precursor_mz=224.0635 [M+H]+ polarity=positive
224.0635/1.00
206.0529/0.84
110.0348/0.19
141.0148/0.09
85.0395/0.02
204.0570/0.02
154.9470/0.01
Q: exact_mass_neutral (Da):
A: 223.0557
Q: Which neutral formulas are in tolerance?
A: C5H13N5OS2 (+0.3 ppm), C10H7F2N3O (+2.3 ppm), C7H8F3N3O2 (-2.9 ppm); 4 CHNOPSFCl formulas within 5 ppm
Q: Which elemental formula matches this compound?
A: C10H7F2N3O
Q: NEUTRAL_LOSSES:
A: H2O (water) to 206.0529
Q: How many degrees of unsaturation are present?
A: 8
Q: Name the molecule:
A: CRAC intermediate 1
Q: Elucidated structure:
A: O=C(Nc1ccn[nH]1)c1c(F)cccc1F
Q: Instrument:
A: Orbitrap ID-X
Q: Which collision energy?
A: 20% (normalized)
